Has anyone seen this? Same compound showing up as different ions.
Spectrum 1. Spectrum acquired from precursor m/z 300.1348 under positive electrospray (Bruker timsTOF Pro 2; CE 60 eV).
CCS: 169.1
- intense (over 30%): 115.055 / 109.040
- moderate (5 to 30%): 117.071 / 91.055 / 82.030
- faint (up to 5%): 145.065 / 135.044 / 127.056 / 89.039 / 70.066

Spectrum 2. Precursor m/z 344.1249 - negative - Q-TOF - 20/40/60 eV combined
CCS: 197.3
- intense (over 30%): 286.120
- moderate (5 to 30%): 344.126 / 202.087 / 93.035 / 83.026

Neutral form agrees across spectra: 299.1275 from 300.1348 as [M+H]+, 299.1267 from 344.1249 as [M+HCOO]-.
- Composition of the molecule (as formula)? C16H17N3O3
- Peak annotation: from the [M+HCOO]- precursor, 286.120 C15H16N3O3-, 202.087 C12H12NO2-, 93.035 C6H5O-
- Canonical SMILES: Cc1[nH]ncc1C(=O)N1CCCC1c1ccc2c(c1)OCO2
- Name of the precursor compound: 4-[2-(1,3-dioxaindan-5-yl)pyrrolidine-1-carbonyl]-5-methyl-1H-pyrazole
